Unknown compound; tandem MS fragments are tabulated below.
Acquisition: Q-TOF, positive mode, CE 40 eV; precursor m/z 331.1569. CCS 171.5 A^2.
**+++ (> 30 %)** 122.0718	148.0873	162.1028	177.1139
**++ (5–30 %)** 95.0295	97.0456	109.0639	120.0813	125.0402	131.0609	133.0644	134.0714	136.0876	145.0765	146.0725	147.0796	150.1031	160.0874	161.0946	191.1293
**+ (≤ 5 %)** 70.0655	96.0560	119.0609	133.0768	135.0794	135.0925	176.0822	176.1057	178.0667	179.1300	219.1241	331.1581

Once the [M+H]+ adduct is accounted for, M = 331.1569 - 1.0073 = 330.1496 Da.
Formula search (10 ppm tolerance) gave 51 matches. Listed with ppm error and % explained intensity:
C17H19FN4O2 +1.3 ppm, 100%
C14H20F2N4O3 -2.2 ppm, 100%
C12H20ClFN8 +3.9 ppm, 100%
Fragment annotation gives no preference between C17H19FN4O2 and C14H20F2N4O3; C17H19FN4O2 is the formula (+1.3 ppm, RDBE 10).
Explained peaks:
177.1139 C9H13N4+, loss of C8H7FO2
162.1028 C9H12N3+, loss of C8H8FNO2
160.0874 C9H10N3+, loss of C8H10FNO2
150.1031 C8H12N3+, loss of C9H8FNO2
148.0873 C8H10N3+, loss of C9H10FNO2
125.0402 C7H6FO+, loss of C10H14N4O
122.0718 C6H8N3+, loss of C11H12FNO2
Substructures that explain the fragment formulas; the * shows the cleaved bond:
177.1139 *N1CCCC(c2ccnc(N)n2)C1
160.0874 *c1nccc(C2CCCN(*)C2)n1
125.0402 *COc1ccc(F)cc1
In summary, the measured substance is Nc1nccc(C2CCCN(C(=O)COc3ccc(F)cc3)C2)n1, of composition C17H19FN4O2.
